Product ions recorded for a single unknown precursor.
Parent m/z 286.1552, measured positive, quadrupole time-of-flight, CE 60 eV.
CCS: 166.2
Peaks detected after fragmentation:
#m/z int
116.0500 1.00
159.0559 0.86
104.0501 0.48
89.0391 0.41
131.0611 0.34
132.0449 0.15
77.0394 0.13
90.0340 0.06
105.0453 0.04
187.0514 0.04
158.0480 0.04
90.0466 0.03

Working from [M+H]+: M = 286.1552 - 1.0073 = 285.1479 Da.
22 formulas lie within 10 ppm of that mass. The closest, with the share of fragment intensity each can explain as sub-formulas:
C7H21FN7O2P +0.3 ppm, 71%
C16H19N3O2 +0.7 ppm, 100%
C9H19N9S -1.7 ppm, 71%
C9H16FN9O +6.1 ppm, 75%
The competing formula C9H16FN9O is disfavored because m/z 187.0514, explained by C16H19N3O2 as C10H7N2O2+, is not a subformula ion of it.
Scoring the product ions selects C16H19N3O2 (mass error +0.7 ppm, RDBE 9).
Annotated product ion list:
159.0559 C9H7N2O+, loss of C7H13NO
131.0611 C8H7N2+, loss of C8H13NO2
116.0500 C8H6N+, loss of C8H14N2O2
104.0501 C7H6N+, loss of C9H14N2O2
89.0391 C7H5+, loss of C9H15N3O2
Bond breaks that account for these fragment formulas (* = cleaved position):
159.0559 *c1cccc(-n2cc[nH]c2=O)c1
The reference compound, O=C(c1cccc(-n2cc[nH]c2=O)c1)N1CCCCCC1, has the formula C16H19N3O2.
